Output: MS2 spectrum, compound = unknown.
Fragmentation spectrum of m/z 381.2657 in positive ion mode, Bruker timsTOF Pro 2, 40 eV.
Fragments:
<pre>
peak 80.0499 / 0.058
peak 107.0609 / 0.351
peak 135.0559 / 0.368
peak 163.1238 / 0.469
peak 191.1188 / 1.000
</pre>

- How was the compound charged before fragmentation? [M+H]+
- What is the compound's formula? C23H32N4O
- SMILES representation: CC(C)Cn1ncc(C(=O)N2CCCN(Cc3ccccc3)CC2)c1C1CC1
